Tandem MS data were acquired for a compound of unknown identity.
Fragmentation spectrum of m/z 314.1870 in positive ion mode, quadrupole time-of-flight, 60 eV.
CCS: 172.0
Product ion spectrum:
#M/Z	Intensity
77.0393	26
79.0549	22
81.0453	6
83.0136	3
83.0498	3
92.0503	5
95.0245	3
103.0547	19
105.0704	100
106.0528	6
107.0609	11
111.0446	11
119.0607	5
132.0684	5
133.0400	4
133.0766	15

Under [M+H]+, neutral M equals 314.1870 - 1.0073 = 313.1797 Da.
Formula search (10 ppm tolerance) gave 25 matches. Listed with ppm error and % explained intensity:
C15H24FN3O3 -1.4 ppm, 97%
C18H23N3O2 +2.2 ppm, 99%
C15H27N3O2S -8.5 ppm, 97%
The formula C18H23N3O2 best accounts for the observed fragments, at +2.2 ppm and RDBE 9.
Identify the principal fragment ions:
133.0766 C8H9N2+, loss of C10H15NO2
105.0704 C8H9+, loss of C10H15N3O2
103.0547 C8H7+, loss of C10H17N3O2
79.0549 C6H7+, loss of C12H17N3O2
77.0393 C6H5+, loss of C12H19N3O2; phenyl
Each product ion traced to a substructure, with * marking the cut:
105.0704 *Cc1ccccc1C
103.0547 *Cc1ccccc1C
79.0549 *c1ccccc1*
77.0393 *c1ccccc1*
The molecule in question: (2R,3R)-2-(1H-imidazol-2-yl)-N-methyl-N-[(2-methylphenyl)methyl]oxane-3-carboxamide (C18H23N3O2), SMILES Cc1ccccc1CN(C)C(=O)C1CCCOC1c1ncc[nH]1.
Positional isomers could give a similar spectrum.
